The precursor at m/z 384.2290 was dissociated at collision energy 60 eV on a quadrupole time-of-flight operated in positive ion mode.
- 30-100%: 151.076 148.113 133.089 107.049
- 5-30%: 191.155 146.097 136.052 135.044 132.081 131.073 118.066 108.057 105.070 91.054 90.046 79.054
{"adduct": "[M+H]+", "formula": "C22H29N3O3", "smiles": "C1CN(c2cccc(C)c2C)CCN1C(=O)NCc1ccc(OC)c(OC)c1"}
